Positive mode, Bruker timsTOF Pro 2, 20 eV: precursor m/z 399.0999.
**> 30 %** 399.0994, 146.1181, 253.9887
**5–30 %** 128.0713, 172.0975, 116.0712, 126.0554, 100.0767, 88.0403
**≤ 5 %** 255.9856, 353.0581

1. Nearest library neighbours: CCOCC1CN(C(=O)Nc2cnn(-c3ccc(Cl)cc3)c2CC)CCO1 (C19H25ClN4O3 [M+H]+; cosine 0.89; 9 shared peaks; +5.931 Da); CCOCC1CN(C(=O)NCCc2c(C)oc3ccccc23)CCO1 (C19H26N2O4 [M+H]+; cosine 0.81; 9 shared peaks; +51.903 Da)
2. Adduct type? [M+H]+
3. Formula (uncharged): C17H20Cl2N4O3
4. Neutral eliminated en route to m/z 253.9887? C7H15NO2
5. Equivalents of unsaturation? 9
6. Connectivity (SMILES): CCOCC1CN(C(=O)Nc2ccn(-c3ccc(Cl)cc3Cl)n2)CCO1
